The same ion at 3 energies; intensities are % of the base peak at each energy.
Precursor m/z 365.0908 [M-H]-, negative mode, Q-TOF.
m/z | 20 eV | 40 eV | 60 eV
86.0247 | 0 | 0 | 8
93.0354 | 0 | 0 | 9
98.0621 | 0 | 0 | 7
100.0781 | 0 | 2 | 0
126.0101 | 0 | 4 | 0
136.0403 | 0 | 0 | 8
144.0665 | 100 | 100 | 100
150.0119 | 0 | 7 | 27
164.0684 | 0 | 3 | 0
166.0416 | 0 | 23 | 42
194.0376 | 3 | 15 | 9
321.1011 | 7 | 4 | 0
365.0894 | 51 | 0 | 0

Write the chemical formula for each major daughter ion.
194.0376 C10H9ClNO-; 166.0416 C9H9ClN-; 150.0119 C8H5ClN-; 144.0665 C6H10NO3-
Anyone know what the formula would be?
C17H19ClN2O5
Structure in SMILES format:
O=C(O)CC1CN(C(=O)C2CCN(c3ccc(Cl)cc3)C2=O)CCO1
